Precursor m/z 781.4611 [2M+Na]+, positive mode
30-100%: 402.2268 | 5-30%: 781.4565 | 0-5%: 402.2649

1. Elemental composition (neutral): C22H29N5O
2. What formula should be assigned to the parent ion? C44H58N10NaO2+
3. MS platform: Bruker timsTOF Pro 2
4. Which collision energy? 20 eV
5. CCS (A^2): 282.2
